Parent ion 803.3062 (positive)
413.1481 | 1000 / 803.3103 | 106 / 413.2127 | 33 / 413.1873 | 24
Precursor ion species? [2M+Na]+
Empirical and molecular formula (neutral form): C23H22N2O4
Instrument: Bruker timsTOF Pro 2
Collision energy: 20 eV
CCS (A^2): 288.1
